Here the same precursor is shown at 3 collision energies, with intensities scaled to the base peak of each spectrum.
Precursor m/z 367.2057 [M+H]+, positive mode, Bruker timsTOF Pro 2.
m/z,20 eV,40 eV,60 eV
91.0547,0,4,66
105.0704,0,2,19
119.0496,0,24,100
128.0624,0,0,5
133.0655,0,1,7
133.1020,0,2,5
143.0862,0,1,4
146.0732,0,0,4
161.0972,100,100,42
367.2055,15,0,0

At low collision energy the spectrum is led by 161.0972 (C11H13O+); at high energy, 119.0496 (C8H7O+) takes over.
Formula: C19H30N2O3S
Smiles: CCCS(=O)(=O)N1CCC(NCc2cccc3c2OC(C)(C)C3)CC1
Name: N-[(2,2-dimethyl-2,3-dihydro-1-benzofuran-7-yl)methyl]-1-(propane-1-sulfonyl)piperidin-4-amine
